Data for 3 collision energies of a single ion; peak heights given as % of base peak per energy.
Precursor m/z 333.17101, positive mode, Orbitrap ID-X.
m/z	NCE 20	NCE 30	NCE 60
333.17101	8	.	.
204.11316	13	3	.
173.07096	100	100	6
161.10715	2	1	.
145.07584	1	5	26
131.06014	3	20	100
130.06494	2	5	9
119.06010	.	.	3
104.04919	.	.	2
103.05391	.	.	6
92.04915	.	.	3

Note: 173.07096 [C10H9N2O+] is the top peak at low CE, replaced by 131.06014 [C8H7N2+] once the energy is high.
- Precursor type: [M+H]+
- Which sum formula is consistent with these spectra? C20H20N4O
- Inferred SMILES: CC(c1cccc(C#N)c1)N(C)C(=O)CCc1[nH]nc2ccccc12
- Compound: N-[1-(3-cyanophenyl)ethyl]-3-(1H-indazol-3-yl)-N-methylpropanamide
